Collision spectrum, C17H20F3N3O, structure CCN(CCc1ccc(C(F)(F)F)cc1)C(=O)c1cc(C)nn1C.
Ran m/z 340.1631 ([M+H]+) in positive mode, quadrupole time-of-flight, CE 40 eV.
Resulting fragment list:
97.0769 5
109.0769 6
123.0559 100
133.0457 44
153.0518 86
173.0584 57
180.1142 5
340.1640 8
